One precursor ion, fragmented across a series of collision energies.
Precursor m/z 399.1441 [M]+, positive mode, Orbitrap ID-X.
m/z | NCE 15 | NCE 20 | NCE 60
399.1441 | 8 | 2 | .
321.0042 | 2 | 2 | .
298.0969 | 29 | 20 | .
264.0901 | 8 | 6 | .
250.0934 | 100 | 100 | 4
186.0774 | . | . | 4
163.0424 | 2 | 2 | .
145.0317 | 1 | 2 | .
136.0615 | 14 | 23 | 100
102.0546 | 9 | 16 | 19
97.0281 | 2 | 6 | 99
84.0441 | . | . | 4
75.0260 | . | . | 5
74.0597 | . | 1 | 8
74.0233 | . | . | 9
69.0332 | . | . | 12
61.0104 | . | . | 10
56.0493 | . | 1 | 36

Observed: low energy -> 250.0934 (C10H12N5O3+) base peak; high energy -> 136.0615 (C5H6N5+) base peak.
Question: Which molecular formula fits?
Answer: C15H23N6O5S+
Question: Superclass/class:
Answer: Nucleosides, nucleotides, and analogues > 5-deoxyribonucleosides > 5-deoxy-5-thionucleosides
Question: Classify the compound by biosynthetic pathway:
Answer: Carbohydrates; Nucleosides; Purine nucleos(t)ides
Question: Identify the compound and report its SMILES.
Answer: C[S+](CCC(N)C(=O)O)CC1OC(n2cnc3c(N)ncnc32)C(O)C1O
Question: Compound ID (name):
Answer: S-adenosyl-L-methionine
Question: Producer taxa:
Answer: Homo sapiens, Arabidopsis thaliana
